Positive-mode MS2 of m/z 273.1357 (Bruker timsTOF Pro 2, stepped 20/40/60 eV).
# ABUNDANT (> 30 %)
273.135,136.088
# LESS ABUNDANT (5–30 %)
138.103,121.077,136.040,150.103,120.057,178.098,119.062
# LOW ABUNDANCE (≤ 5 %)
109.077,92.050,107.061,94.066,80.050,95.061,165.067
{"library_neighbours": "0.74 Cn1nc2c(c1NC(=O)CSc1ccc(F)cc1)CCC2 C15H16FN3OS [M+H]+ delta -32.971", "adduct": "[M+H]+", "formula": "C14H16N4O2", "precursor_ion": "C14H17N4O2+", "smiles": "CC1CN(C(=O)COc2cccnc2)Cc2c[nH]nc21"}
